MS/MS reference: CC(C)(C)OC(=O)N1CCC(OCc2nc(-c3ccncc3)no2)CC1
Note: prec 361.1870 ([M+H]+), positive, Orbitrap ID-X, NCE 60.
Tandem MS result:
```text
peak(42.034, 5) [C2H4N+]
peak(55.054, 10) [C4H7+]
peak(56.050, 33) [C3H6N+]
peak(67.054, 7) [C5H7+]
peak(82.065, 6) [C5H8N+]
peak(84.081, 69) [C5H10N+]
peak(105.045, 100) [C6H5N2+]
peak(120.056, 8) [C6H6N3+]
peak(121.040, 22) [C6H5N2O+]
peak(132.056, 3) [C7H6N3+]
peak(178.062, 42) [C8H8N3O2+]
peak(261.135, 48) [C13H17N4O2+]
```
